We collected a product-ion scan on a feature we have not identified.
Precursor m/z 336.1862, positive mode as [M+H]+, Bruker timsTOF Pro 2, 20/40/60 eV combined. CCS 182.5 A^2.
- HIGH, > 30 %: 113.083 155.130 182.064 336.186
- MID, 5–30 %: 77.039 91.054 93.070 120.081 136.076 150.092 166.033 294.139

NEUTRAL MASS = 335.1780
PRECURSOR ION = C16H26N5OS+
FRAGMENTS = 294.139 C13H20N5OS+, 182.064 C9H12NOS+, 166.033 C8H8NOS+, 155.130 C7H15N4+, 150.092 C9H12NO+, 136.076 C8H10NO+, 120.081 C8H10N+, 113.083 C4H9N4+
NEUTRAL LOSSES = C3H6 (propene) to 294.139
FORMULA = C16H25N5OS
RDBE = 7
GROUPS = methoxy, aniline nitrogen, thioether, pyridine
SMILES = COc1c(C)cnc(CSc2nnc(N(C)C)n2C(C)C)c1C
NAME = 5-{[(4-methoxy-3,5-dimethylpyridin-2-yl)methyl]sulfanyl}-N,N-dimethyl-4-(propan-2-yl)-4H-1,2,4-triazol-3-amine
